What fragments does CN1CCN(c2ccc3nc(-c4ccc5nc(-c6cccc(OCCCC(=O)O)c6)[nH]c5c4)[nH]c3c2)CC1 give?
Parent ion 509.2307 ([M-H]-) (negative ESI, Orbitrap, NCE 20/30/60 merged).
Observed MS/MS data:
339.111=8;
352.120=6;
364.119=13;
423.192=100;
509.229=49
